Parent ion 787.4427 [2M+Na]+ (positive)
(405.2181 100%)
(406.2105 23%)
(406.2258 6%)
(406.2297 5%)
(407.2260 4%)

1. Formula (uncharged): C23H30N2O3
2. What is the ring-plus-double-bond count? 10
3. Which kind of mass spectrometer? Bruker timsTOF Pro 2
4. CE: 60 eV
5. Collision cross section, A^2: 282.5
